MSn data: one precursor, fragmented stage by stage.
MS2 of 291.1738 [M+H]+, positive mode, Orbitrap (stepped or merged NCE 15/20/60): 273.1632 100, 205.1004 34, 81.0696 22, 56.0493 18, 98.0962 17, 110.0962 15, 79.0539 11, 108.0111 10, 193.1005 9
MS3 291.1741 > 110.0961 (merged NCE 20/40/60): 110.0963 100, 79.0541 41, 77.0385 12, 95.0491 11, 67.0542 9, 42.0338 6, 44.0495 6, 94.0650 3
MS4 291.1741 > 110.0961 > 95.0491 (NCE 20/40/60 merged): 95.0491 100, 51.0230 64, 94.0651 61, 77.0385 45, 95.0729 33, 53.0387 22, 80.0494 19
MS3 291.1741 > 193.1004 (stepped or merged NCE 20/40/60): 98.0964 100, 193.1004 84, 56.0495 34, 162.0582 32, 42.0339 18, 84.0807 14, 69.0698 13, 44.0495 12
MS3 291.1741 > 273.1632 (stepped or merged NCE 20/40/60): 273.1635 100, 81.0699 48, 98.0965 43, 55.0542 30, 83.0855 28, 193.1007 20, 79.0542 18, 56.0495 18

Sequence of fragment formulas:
C13H27N2O3S+ -(C6H15NO3S)-> C7H12N+
C13H27N2O3S+ -(C6H10O)-> C7H17N2O2S+
C13H27N2O3S+ -(H2O)-> C13H25N2O2S+
FORMULA: C13H26N2O3S
SMILES: CC1CCN(S(=O)(=O)N(C)CC2(O)CCCC2)CC1
